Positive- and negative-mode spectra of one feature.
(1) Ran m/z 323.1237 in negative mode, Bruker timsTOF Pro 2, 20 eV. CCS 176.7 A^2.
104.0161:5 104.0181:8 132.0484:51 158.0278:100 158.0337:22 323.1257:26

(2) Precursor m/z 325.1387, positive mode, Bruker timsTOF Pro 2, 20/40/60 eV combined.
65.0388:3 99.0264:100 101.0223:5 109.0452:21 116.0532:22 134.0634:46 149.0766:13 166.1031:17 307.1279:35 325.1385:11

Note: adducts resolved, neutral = 324.1310 from 323.1237 as [M-H]-; 324.1314 from 325.1387 as [M+H]+.
Q: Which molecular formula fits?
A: C16H21FN2O2S
Q: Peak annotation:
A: from the [M+H]+ precursor, 307.1279 C16H20FN2OS+, 134.0634 C5H12NOS+, 116.0532 C5H10NS+, 109.0452 C7H6F+, 99.0264 C5H7S+
Q: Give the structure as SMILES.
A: c1ccc(C2(CNC(=O)NCC3(O)CCSC3)CC2)c(F)c1
